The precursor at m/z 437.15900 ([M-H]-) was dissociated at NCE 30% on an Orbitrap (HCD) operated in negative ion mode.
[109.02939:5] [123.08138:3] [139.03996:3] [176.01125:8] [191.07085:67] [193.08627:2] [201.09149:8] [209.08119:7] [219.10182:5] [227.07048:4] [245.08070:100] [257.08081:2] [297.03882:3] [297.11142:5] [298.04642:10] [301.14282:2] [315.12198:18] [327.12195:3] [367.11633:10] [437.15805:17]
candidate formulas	C19H31ClO9 (+1.4 ppm), C20H33Cl2FN2OS (-2.7 ppm), C25H26O7 (-3.6 ppm), C20H32ClFO5S (+4.5 ppm); 108 CHNOPSFCl formulas within 5 ppm
formula	C25H26O7
rdbe	13
class	Flavones
smiles	c1(O)cc(O)c(CC(O)C(=C)C)c2oc(-c3ccc(O)cc3O)c(CC=C(C)C)c(=O)c12
